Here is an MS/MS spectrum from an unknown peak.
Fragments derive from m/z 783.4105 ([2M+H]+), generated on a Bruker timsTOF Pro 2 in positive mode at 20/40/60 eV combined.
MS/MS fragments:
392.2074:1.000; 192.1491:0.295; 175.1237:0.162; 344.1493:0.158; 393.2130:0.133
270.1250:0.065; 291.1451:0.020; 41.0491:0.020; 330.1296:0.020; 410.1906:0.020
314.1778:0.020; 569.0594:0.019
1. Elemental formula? C22H25N5O2
2. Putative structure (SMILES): Cc1noc(-c2ccccc2)c1NC(=O)NC1CCN(Cc2ccncc2)CC1
